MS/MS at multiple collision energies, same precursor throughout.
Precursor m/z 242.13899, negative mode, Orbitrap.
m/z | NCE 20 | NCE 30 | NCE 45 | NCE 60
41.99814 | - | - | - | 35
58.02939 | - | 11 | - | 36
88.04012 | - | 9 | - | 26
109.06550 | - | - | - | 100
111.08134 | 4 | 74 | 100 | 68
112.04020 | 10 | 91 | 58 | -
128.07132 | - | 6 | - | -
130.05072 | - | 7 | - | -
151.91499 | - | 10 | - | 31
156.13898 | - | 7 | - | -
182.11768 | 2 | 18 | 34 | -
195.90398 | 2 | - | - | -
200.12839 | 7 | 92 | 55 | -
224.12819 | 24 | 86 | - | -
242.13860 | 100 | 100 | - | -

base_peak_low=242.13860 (C12H20NO4-); base_peak_high=109.06550 (C7H9O-)
Adduct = [M-H]-
Formula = C12H21NO4
Class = Fatty Acyls / Fatty acids and conjugates
Smiles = CC(=O)NC(C)C(=O)CCCCC(C)C(=O)O
